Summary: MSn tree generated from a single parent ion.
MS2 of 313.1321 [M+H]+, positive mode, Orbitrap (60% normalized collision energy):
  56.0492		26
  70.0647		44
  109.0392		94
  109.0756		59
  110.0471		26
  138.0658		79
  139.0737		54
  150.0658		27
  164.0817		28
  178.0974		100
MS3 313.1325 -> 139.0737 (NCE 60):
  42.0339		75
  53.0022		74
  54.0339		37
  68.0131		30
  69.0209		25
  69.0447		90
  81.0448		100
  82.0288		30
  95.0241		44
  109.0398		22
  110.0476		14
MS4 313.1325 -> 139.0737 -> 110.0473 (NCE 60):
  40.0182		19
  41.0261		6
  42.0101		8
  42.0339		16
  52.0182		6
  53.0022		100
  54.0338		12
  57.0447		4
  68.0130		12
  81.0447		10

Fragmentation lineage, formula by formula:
C13H21N4O3S+ -(C7H12NO2S)-> C6H9N3O+ -(CH3N)-> C5H6N2O+
Formula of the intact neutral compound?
C13H20N4O3S
Output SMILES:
COc1ccnc(N2CCC(N(C)S(=O)(=O)C3CC3)C2)n1
